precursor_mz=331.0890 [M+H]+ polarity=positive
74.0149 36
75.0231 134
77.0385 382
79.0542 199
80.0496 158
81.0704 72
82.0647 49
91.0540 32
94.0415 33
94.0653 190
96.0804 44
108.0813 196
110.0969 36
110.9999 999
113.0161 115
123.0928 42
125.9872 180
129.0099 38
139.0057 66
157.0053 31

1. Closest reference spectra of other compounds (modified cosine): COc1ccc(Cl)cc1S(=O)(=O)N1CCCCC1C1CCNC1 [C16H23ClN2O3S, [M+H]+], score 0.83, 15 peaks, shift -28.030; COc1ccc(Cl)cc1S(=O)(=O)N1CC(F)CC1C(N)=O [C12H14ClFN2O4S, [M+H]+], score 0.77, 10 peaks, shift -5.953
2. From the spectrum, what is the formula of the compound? C14H19ClN2O3S
3. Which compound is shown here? 2-(5-chloro-2-methoxybenzenesulfonyl)-octahydrocyclopenta[c]pyrrol-4-amine
4. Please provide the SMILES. COc1ccc(Cl)cc1S(=O)(=O)N1CC2CCC(N)C2C1
5. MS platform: Bruker timsTOF Pro 2
6. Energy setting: 60 eV
7. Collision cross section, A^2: 175.0
